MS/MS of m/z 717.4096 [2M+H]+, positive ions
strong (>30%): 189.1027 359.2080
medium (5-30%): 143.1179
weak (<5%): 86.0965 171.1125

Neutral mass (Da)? 358.2005
Which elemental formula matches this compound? C19H26N4O3
Ion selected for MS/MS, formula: C38H53N8O6+
SMILES: C1(=O)Nc2ccccc2C12CCN(C(=O)C(CC(C)C)NC(=O)CN)C2
Which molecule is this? 2-amino-N-[(2S)-4-methyl-1-oxo-1-{2-oxo-1,2-dihydrospiro[indole-3,3'-pyrrolidin]-1'-yl}pentan-2-yl]acetamide
Which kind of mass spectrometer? Bruker timsTOF Pro 2
Which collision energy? stepped 20/40/60 eV
Collision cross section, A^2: 275.7
